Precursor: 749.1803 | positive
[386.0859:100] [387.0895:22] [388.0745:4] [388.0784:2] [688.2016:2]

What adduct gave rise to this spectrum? [2M+Na]+. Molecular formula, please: C15H19F2NO5S. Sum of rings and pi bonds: 6. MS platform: Bruker timsTOF Pro 2. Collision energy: 20 eV. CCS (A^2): 253.4.
